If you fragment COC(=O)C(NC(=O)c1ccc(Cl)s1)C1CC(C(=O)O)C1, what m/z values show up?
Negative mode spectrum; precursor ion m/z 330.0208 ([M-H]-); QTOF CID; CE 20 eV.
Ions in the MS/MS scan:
(110.062, 2) = C6H8NO- | (116.958, 9) = C4H2ClS- | (136.040, 4) = C7H6NO2- | (160.947, 15) | (168.067, 18) = C8H10NO3- | (212.057, 8) = C9H10NO5- | (218.029, 59) = C11H8NO2S- | (225.975, 6) = C9H5ClNO2S- | (254.005, 17) = C11H9ClNO2S- | (270.001, 8) = C11H9ClNO3S- | (297.995, 66) = C12H9ClNO4S- | (330.022, 100) = C13H13ClNO5S-
